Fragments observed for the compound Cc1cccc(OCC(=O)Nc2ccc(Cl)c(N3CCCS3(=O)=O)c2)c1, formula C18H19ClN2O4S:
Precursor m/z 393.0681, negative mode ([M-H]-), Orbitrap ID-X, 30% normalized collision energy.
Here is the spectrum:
strong (>30%): 107.050 245.999 301.074 335.062 393.067
medium (5-30%): 63.962 90.985 154.006 182.001 222.032 243.069 271.100 285.994 324.949
weak (<5%): 106.066
